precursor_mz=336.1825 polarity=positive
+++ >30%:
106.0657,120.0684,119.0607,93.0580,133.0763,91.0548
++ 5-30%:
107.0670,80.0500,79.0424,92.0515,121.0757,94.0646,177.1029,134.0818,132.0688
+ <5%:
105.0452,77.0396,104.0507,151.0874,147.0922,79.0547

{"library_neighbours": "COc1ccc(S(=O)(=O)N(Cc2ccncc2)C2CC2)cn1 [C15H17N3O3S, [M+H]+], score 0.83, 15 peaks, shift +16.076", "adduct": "[M+H]+", "neutral_mass": "335.1746", "formula": "C19H21N5O", "diagnostic_ions": "91.0548 = benzyl/tropylium", "groups": "tertiary amine, benzene ring, pyridine, morpholine", "smiles": "C1CN(Cc2ccncc2)C(c2ncnn2Cc2ccccc2)CO1", "instrument": "Bruker timsTOF Pro 2", "collision_energy": "60 eV", "ccs": "179.9"}
